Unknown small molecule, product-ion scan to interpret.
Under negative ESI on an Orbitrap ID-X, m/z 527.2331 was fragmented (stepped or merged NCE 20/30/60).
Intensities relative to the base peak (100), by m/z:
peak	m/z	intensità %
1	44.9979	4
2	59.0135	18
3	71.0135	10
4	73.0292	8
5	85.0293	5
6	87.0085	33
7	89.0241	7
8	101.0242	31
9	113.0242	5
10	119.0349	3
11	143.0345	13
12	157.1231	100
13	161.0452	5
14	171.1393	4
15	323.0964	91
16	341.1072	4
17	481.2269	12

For [M+HCOO]- the neutral molecule weighs 527.2331 - 44.9982 = 482.2349.
Note: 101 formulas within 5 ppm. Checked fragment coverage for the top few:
C22H39FO8S -0.1 ppm, 100%
C18H30N10O6 -0.2 ppm, 100%
C26H34N4O3S -0.5 ppm, 100%
C27H40Cl2O3 -1.1 ppm, 100%
C21H38O12 -3.0 ppm, 100%
Tied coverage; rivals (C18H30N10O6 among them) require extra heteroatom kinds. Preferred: C21H38O12, -3.0 ppm, RDBE 3.
Annotated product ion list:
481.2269 C21H37O12-, loss of formic acid from the adduct (CH2O2)
323.0964 C12H19O10-, loss of C10H20O4
157.1231 C9H17O2-, loss of C13H22O12; fatty acyl carboxylate 9:0
143.0345 C6H7O4-, loss of C16H32O10
101.0242 C4H5O3-, loss of C18H34O11
87.0085 C3H3O3-, loss of C19H36O11
73.0292 C3H5O2-, loss of C19H34O12
71.0135 C3H3O2-, loss of C19H36O12
59.0135 C2H3O2-, loss of C20H36O12; acetate or sugar cross-ring ion
For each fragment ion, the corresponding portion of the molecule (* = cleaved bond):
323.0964 *CC1OC(OC2OC(CO)C(O)C(O)C2O)C(O)C(O)C1O
157.1231 *OC(=O)CCCCCC(C)C
The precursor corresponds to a C21H38O12 species with structure CC(C)CCCCCC(=O)OCC1OC(OC2OC(CO)C(O)C(O)C2O)C(O)C(O)C1O.
Spatial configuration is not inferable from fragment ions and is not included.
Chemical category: Saccharolipids
